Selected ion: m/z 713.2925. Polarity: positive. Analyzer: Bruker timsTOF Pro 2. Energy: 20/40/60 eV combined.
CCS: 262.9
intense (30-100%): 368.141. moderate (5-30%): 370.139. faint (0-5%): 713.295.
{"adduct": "[2M+Na]+", "neutral_mass": "345.1511", "formula": "C18H23N3O2S", "rdbe": "9"}
